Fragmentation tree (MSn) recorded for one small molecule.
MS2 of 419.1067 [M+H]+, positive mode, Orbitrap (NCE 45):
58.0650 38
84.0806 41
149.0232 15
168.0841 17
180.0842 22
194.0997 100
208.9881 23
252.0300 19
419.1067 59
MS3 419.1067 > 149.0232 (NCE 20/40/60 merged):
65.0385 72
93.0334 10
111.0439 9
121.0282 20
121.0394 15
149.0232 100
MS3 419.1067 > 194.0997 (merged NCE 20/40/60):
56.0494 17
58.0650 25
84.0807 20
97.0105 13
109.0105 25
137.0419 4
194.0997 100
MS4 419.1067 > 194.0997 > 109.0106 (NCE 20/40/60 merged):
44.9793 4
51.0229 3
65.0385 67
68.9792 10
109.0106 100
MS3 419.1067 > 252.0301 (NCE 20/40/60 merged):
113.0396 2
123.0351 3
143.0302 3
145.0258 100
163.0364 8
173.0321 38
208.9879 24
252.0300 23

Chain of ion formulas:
C18H22F3N2O2S2+ -(C12H15FN2O2S)-> C6H7F2S+
C18H22F3N2O2S2+ -(C7H6F3NO2S)-> C11H16NS+ -(C5H11N)-> C6H5S+
C18H22F3N2O2S2+ -(C9H13NS)-> C9H9F3NO2S+
Which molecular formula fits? C18H21F3N2O2S2
SMILES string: C(CNS(=O)(=O)c1ccc(C(F)(F)F)cc1)N1CCC(c2cccs2)CC1
